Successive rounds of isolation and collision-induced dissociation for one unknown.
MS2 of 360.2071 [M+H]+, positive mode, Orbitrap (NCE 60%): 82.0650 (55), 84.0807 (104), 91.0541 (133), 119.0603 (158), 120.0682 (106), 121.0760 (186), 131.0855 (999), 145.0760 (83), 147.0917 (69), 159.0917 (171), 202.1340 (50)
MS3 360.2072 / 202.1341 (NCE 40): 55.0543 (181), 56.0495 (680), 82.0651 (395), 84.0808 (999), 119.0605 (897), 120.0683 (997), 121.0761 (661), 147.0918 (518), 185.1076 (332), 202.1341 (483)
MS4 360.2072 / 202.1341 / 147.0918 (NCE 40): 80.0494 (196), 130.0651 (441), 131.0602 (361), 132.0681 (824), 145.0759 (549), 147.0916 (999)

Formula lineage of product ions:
C23H26N3O+, minus C11H10O gives C12H16N3+, minus C3H5N gives C9H11N2+
{"formula": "C23H25N3O", "smiles": "O=C(C1CCCc2ccccc21)N1CCC(c2c[nH]c3ncccc23)CC1"}
